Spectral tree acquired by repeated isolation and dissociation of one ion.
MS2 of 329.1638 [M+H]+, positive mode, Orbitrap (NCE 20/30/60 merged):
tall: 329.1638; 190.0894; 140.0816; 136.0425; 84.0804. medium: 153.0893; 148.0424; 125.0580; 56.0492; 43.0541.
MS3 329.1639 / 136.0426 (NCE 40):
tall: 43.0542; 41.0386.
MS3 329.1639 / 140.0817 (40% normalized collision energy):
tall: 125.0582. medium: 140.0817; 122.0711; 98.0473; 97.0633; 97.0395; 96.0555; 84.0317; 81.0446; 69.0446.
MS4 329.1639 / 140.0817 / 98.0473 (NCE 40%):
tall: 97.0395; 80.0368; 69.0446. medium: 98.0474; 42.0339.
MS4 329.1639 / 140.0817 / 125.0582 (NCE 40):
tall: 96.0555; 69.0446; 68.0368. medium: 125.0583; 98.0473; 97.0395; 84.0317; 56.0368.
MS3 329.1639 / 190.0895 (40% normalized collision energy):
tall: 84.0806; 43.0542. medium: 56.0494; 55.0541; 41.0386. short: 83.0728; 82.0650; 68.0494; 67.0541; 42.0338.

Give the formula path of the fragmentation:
C14H25N4O3S+, minus C10H15N3O gives C4H10NO2S+
C14H25N4O3S+, minus C8H15NO2S gives C6H10N3O+, minus C2H4N gives C4H6N2O+
C14H25N4O3S+, minus C8H15NO2S gives C6H10N3O+, minus CH3 gives C5H7N3O+
C14H25N4O3S+, minus C6H9N3O gives C8H16NO2S+
Q: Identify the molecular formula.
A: C14H24N4O3S
Q: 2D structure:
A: CCCS(=O)(=O)N1CCCC(Oc2nccnc2N(C)C)C1
